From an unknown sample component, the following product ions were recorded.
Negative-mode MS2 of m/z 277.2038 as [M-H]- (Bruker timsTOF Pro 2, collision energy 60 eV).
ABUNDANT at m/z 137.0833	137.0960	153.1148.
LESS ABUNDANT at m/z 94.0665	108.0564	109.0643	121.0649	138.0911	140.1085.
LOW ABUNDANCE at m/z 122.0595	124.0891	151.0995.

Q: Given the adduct [M-H]-, what is the neutral mass? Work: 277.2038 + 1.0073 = 278.2111 Da.
A 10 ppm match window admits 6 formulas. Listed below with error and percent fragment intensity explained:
C15H26N4O +1.5 ppm, 100%
C13H31N2O2P -4.5 ppm, 60%
C8H23FN10 +7.0 ppm, 59%
Fragment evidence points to C15H26N4O; deviation +1.5 ppm, 5 rings plus double bonds.
Annotated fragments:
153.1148 C7H13N4-, loss of C8H12O
138.0911 C8H12NO-, loss of C7H13N3
137.0960 C9H13O-, loss of C6H12N4
137.0833 C6H9N4-, loss of C9H16O
109.0643 C7H9O-, loss of C8H16N4
108.0564 C5H6N3-, loss of C10H19NO
94.0665 C6H8N-, loss of C9H17N3O
The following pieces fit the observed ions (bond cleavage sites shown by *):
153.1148 *NCc1n[nH]c(C(C)(C)C)n1
138.0911 *NC(=O)CC(C)(C)C1CC1
Hence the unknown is CC(C)(C)c1nc(CNC(=O)CC(C)(C)C2CC2)n[nH]1, corresponding to C15H26N4O.
